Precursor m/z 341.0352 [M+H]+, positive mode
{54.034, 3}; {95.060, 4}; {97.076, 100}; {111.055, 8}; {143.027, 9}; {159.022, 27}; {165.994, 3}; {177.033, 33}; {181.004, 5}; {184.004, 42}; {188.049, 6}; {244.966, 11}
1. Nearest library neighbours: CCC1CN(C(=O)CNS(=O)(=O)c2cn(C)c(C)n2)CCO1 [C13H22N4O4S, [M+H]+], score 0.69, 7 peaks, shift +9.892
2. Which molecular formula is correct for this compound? C10H11F3N4O2S2
3. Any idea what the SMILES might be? Cc1cnn(C)c1S(=O)(=O)NCc1nc(C(F)(F)F)cs1
4. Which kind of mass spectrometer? Orbitrap ID-X
5. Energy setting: NCE 30
